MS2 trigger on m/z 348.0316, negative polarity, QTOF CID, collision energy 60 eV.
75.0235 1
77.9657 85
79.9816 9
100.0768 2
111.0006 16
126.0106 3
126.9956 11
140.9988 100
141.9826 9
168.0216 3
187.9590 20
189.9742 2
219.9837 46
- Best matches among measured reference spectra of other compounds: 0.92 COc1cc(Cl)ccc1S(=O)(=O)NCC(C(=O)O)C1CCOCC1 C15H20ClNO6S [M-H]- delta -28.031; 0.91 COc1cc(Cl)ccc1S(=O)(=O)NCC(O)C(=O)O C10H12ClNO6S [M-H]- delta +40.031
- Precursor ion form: [M-H]-
- Formula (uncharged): C13H16ClNO6S
- Note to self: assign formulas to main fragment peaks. 219.9837 C7H7ClNO3S-; 187.9590 C6H3ClNO2S-; 126.9956 C6H4ClO-; 111.0006 C6H4Cl-; 77.9657 NO2S-
- Interpret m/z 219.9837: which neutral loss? C6H8O3
- Resolved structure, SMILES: COc1ccc(Cl)cc1S(=O)(=O)N1CCCC(O)(C(=O)O)C1
